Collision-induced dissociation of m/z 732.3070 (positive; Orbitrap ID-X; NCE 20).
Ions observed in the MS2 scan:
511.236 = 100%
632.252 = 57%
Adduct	[M+H]+
Neutral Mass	731.3000
Formula	C35H46FN5O9S
Groups	amide, lactam, sulfonamide, carbamate, benzene ring, pyrrolidine, aryl fluoride
Smiles	CC(C)(C)OC(=O)NC1CCCCCC=CC2CC2(C(=O)NS(=O)(=O)C2CC2)NC(=O)C2CC(OC(=O)N3Cc4cccc(F)c4C3)CN2C1=O
Name	Danoprevir
